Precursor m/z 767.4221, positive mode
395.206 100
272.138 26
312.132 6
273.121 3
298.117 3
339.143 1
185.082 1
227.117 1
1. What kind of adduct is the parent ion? [2M+Na]+
2. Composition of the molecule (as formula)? C20H28N4O3
3. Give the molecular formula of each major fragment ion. 395.206 C20H28N4NaO3+, 272.138 C13H19N3NaO2+
4. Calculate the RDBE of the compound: 9
5. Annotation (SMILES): CCc1ccccc1NC(=O)CN(C)CC(=O)Nc1cc(C(C)(C)C)no1
6. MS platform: Bruker timsTOF Pro 2
7. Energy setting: stepped 20/40/60 eV
8. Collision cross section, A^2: 273.6
